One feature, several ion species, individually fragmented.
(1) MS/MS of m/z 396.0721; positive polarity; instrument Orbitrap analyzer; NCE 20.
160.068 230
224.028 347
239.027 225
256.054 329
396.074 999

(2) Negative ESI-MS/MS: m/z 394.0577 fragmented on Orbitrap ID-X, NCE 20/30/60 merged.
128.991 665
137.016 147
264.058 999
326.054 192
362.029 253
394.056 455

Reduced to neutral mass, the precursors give 395.0648 from 396.0721 as [M+H]+; 395.0650 from 394.0577 as [M-H]-.
Question: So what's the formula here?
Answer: C18H13ClF3N3O2
Question: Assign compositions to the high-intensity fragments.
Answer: from the [M-H]- precursor, 326.054 C17H7F3N3O-, 128.991 C6H3ClF-
Question: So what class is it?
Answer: Pyrimidines and pyrimidine derivatives
Question: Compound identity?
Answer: Bay 41-4109 racemate
Question: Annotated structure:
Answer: COC(=O)C1=C(C)NC(c2ncc(F)cc2F)=NC1c1ccc(F)cc1Cl
